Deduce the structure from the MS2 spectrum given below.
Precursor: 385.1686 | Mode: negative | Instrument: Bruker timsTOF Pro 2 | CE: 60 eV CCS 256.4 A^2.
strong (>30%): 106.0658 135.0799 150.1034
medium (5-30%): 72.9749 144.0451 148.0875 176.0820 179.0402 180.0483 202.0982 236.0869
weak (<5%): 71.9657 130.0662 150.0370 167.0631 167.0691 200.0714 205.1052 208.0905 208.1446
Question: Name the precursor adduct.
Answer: [M-H]-
Question: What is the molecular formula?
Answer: C20H26N4O2S
Question: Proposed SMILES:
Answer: Cc1ccc(NC(=O)CSC(C)C(=O)Nc2c3c(nn2C)CCCC3)cc1
